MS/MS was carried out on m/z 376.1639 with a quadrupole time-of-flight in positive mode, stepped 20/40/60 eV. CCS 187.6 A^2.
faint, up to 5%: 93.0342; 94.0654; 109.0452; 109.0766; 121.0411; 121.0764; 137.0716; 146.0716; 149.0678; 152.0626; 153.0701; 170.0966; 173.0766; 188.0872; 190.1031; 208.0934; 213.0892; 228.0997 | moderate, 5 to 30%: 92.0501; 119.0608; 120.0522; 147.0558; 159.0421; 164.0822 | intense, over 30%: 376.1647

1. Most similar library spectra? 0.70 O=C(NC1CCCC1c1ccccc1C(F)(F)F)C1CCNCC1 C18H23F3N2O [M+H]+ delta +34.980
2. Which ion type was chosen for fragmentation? [M+H]+
3. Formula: C20H20F3N3O
4. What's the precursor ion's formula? C20H21F3N3O+
5. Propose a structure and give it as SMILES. O=C(NC1CCCC1c1ccccc1C(F)(F)F)c1cncnc1C1CC1
